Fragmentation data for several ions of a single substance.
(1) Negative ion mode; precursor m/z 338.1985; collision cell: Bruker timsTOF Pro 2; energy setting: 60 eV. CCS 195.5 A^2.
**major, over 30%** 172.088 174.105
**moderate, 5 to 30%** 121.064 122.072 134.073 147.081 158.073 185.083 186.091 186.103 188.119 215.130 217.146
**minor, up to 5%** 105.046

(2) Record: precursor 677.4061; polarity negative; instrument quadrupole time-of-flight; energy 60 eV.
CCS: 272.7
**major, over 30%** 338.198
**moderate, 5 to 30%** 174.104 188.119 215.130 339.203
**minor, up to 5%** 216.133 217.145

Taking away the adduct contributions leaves 339.2058 from 338.1985 as [M-H]-; 339.2067 from 677.4061 as [2M-H]-.
1. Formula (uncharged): C19H25N5O
2. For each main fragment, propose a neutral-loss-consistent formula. from the [2M-H]- precursor, 338.198 C19H24N5O-, 215.130 C12H15N4-, 188.119 C11H14N3-, 174.104 C10H12N3-
3. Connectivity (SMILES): n1c(C2CC2)n[nH]c1C1CN(Cc2cnc(C3CC3)o2)CC1C1CC1
